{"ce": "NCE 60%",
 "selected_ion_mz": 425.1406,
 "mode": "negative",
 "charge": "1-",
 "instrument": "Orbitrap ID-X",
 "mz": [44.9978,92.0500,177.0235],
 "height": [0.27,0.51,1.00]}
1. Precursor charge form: [M+HCOO]-
2. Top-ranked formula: C19H20N6OS
3. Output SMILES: O=C(CN1CCN(c2ccnc(-c3nccs3)n2)CC1)Nc1ccccc1
